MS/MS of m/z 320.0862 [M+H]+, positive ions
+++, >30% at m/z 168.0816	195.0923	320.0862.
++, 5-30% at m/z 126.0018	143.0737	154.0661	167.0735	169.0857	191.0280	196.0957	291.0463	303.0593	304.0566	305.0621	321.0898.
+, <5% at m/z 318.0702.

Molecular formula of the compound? C18H13N3OS
Parent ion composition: C18H14N3OS+
Main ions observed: 305.0621 C17H11N3OS+, 304.0566 C17H10N3OS+, 303.0593 C18H11N2OS+, 191.0280 C9H7N2OS+, 168.0816 C12H10N+
Resolved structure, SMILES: CC(=Cc1ccc2cnccc2c1)c1nc2sccc2c(=O)[nH]1
MS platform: Bruker timsTOF Pro 2
Which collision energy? 40 eV
CCS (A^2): 184.1
